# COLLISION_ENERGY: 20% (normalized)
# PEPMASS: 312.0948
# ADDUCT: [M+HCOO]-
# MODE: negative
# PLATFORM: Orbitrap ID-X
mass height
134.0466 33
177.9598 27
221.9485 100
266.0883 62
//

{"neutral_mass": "267.0968", "candidate_formulas": "C8H15F2N5OS (+0.2 ppm), C10H13N5O4 (-0.6 ppm), C12H20Cl2FN (+3.4 ppm), C5H13F4N5O3 (+4.3 ppm); 9 CHNOPSFCl formulas within 5 ppm", "formula": "C10H13N5O4"}
